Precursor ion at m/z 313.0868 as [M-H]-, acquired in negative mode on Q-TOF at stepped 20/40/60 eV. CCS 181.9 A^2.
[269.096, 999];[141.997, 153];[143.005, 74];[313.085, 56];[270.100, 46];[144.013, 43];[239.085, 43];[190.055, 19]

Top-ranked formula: C13H18N2O5S. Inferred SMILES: O=S(=O)(c1cc(C(=O)O)n(C)c1)N1CCC2(CCOC2)C1.
